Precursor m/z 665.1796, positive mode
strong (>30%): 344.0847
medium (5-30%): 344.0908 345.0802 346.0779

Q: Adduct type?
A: [2M+Na]+
Q: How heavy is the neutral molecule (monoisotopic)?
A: 321.0947
Q: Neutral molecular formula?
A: C15H16FN3O2S
Q: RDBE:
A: 9
Q: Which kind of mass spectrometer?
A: Bruker timsTOF Pro 2
Q: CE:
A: 40 eV
Q: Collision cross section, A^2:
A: 255.1
